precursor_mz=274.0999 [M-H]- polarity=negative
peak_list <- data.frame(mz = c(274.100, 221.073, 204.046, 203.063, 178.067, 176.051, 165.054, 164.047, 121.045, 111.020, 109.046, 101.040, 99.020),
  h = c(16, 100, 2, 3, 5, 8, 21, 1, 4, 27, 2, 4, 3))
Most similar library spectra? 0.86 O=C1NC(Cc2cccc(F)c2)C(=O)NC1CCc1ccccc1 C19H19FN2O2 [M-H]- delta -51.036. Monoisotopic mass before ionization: 275.1070. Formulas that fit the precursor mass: C14H14FN3O2 (+0.6 ppm), C7H14FN9S (-1.9 ppm), C14H17N3OS (-7.5 ppm), C8H16F3N3O4 (-7.7 ppm), C12H13F4N3 (+9.5 ppm); 24 CHNOPSFCl formulas within 10 ppm. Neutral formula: C14H14FN3O2. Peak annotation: 221.073 C11H10FN2O2-; 165.054 C7H7N3O2-; 111.020 C4H3N2O2-. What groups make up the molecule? lactam; nitrile; benzene ring; piperazine; aryl fluoride. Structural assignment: N#CCCC1NC(=O)C(Cc2cccc(F)c2)NC1=O. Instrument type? Bruker timsTOF Pro 2. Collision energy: stepped 20/40/60 eV. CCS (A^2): 160.6.
